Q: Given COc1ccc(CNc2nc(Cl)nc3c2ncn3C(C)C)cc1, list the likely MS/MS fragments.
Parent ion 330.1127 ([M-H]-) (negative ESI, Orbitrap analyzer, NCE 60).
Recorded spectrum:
- HIGH (> 30 %): 131.0230 [C5HN5-]; 194.0231 [C7H5ClN5-]; 272.0340 [C12H7ClN5O-]
- MID (5–30 %): 117.0200 [C5HN4-]; 158.0464 [C7H4N5-]; 166.9997 [C5H2ClN5-]; 177.9920 [C6HClN5-]; 236.0572 [C12H6N5O-]; 257.0229 [C12H6ClN4O-]
- LOW (≤ 5 %): 132.0307 [C5H2N5-]; 172.0620 [C8H6N5-]
